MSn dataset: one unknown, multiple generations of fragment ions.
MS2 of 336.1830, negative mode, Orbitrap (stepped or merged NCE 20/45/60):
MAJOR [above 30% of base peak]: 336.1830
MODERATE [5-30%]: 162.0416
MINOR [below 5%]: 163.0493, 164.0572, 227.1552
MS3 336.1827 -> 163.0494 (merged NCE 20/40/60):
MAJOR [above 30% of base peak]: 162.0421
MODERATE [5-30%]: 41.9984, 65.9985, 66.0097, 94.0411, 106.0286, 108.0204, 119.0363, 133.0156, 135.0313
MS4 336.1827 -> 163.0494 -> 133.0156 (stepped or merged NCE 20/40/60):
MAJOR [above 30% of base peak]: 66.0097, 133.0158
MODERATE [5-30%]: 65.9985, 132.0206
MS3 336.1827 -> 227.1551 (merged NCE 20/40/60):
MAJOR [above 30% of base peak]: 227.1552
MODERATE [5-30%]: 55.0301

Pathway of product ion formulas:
C19H22N5O- -(C13H17)-> C6H5N5O- -(CH4N)-> C5HN4O-
1. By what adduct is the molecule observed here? [M-H]-
2. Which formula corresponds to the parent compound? C19H23N5O
3. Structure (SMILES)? Cc1ccc(C2(CNc3nc4[nH]ncc4c(=O)[nH]3)CCCC2)c(C)c1
4. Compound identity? 6-({[1-(2,4-dimethylphenyl)cyclopentyl]methyl}amino)-1H,4H,7H-pyrazolo[3,4-d]pyrimidin-4-one
